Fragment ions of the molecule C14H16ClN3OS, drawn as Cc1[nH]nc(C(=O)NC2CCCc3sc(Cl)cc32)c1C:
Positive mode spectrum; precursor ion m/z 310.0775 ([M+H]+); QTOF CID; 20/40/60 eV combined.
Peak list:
97.0611 101
137.0035 60
169.1066 69
171.0044 999
234.1011 93
Ion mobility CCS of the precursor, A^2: 266.0
